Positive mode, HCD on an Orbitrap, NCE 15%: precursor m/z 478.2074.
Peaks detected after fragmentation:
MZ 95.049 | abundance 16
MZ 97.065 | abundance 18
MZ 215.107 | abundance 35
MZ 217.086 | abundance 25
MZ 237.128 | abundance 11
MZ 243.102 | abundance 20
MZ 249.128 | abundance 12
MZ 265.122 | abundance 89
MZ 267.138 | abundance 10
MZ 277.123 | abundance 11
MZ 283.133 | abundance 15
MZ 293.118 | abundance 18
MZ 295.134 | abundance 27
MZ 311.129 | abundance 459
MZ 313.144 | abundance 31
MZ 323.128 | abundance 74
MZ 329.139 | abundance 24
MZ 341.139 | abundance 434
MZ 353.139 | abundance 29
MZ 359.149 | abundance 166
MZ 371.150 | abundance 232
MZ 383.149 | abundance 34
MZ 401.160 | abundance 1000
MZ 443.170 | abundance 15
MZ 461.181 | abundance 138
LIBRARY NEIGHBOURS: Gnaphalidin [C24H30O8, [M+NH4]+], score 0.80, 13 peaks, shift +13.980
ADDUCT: [M+NH4]+
FORMULA: C24H28O9
SMILES: CC(=O)OCC12C(=O)CC(C)C3(CC(c4ccoc4)OC3=O)C1CCC(OC(C)=O)C21CO1
NAME: Teucryeminone
MAIN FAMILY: Lamiaceae
